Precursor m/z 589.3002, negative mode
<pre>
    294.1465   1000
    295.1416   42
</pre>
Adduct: [2M-H]-
Formula: C14H21N3O4
Instrument: Bruker timsTOF Pro 2
Collision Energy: 20 eV
Ccs: 239.2
